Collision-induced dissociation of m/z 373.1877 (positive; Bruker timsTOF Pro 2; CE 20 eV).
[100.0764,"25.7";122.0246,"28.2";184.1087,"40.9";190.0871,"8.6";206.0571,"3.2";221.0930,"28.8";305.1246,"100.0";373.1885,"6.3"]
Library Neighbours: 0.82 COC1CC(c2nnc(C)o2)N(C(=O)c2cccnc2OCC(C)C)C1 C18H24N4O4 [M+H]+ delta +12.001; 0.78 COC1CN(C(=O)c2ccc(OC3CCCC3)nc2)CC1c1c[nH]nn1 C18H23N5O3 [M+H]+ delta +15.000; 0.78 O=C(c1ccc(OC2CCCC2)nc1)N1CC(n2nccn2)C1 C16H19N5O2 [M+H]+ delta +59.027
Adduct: [M+H]+
Formula: C19H24N4O4
Precursor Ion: C19H25N4O4+
Fragments: 305.1246 C14H17N4O4+, 221.0930 C11H13N2O3+, 184.1087 C8H14N3O2+
Rdbe: 10
Smiles: COC1CC(c2nnc(C)o2)N(C(=O)c2ccc(OC3CCCC3)nc2)C1
